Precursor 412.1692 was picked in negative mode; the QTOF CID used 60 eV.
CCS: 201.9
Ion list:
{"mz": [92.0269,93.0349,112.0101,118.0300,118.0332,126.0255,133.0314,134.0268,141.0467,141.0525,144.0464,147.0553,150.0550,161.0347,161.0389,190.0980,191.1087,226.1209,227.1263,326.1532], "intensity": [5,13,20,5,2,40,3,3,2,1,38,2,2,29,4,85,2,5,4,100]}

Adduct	[M-H]-
Neutral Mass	413.1773
Precursor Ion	C22H26N3O3S-
Fragments	144.0464 C9H6NO-; 126.0255 C5H6N2S-; 112.0101 C4H4N2S-
Formula	C22H27N3O3S
Rdbe	11
Groups	amide, methoxy, benzene ring, pyrrolidine, thiazole
Smiles	COc1ccccc1C(=O)N1C(C(=O)Nc2nc(C)c(C)s2)CC2CCCCC21
Name	N-(4,5-dimethyl-1,3-thiazol-2-yl)-1-(2-methoxybenzoyl)-octahydro-1H-indole-2-carboxamide
